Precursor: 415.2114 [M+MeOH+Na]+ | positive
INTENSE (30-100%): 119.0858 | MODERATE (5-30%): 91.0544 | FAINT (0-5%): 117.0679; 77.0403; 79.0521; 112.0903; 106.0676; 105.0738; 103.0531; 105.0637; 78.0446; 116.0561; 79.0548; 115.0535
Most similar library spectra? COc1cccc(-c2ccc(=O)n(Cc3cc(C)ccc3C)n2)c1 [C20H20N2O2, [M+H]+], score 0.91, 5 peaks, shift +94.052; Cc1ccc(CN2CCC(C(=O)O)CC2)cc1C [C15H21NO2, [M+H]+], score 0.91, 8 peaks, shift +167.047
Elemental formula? C22H24N4O
Key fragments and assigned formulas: 119.0858 C9H11+; 91.0544 C7H7+; 77.0403 C6H5+
Diagnostic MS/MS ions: 91.0544 = benzyl/tropylium; 77.0403 = phenyl
Candidate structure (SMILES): Cc1ccccc1C1CC(N(C(=O)c2ccc3c(c2)nnn3C)C2CC2)C1
Which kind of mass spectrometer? Bruker timsTOF Pro 2
Collision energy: 60 eV
Collision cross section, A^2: 201.8
